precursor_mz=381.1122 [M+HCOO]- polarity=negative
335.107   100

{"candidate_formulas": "C9H15ClF2N10 (+0.7 ppm), C16H20N2O4S (-1.1 ppm), C10H21N6O3PS (+1.9 ppm), C12H23ClF2O6 (-3.3 ppm), C17H21O5P (+4.0 ppm); 43 CHNOPSFCl formulas within 5 ppm", "formula": "C16H20N2O4S", "precursor_ion": "C17H21N2O6S-", "fragments": "335.107 C16H19N2O4S-", "smiles": "O=S(C)(=O)C1CCN(C(=O)c2ccc3c(c2)C(C)(C)C(=O)N3)C1", "instrument": "Orbitrap ID-X", "collision_energy": "15% (normalized)"}
